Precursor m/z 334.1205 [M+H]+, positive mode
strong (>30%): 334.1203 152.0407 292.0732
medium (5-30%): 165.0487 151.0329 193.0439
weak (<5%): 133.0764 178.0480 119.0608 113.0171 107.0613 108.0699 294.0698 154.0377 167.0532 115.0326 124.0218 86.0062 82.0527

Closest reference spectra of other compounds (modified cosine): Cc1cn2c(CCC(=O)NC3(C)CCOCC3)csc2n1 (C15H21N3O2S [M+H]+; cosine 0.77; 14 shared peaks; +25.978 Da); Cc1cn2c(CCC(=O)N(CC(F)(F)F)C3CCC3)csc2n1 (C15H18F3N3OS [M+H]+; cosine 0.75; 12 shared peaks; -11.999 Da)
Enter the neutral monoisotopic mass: 333.1123
Possible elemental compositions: C13H17F2N3O5 (-1.2 ppm), C14H18F3N3OS (+2.9 ppm), C12H20F4NO3P (+4.6 ppm), C10H21ClFN3O6 (+8.8 ppm); 70 CHNOPSFCl formulas within 10 ppm
State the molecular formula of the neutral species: C14H18F3N3OS
Known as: 3-{6-methylimidazo[2,1-b][1,3]thiazol-3-yl}-N-(propan-2-yl)-N-(2,2,2-trifluoroethyl)propanamide
Which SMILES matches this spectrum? Cc1cn2c(CCC(=O)N(CC(F)(F)F)C(C)C)csc2n1
MS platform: Bruker timsTOF Pro 2
CE: stepped 20/40/60 eV
CCS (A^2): 168.7
